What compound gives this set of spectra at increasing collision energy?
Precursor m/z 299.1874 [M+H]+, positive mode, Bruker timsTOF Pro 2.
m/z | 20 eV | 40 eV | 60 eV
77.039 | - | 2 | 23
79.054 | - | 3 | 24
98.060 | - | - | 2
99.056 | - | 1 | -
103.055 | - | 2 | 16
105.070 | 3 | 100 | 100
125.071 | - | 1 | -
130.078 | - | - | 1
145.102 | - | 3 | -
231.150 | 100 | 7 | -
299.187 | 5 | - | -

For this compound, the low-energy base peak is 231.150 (C14H19N2O+) and the high-energy base peak is 105.070 (C8H9+).
FRAGMENTS: 231.150 C14H19N2O+; 105.070 C8H9+; 103.055 C8H7+; 79.054 C6H7+; 77.039 C6H5+
FORMULA: C17H22N4O
SMILES: Cc1cccc(CN(C(=O)NCCn2ccnc2)C2CC2)c1
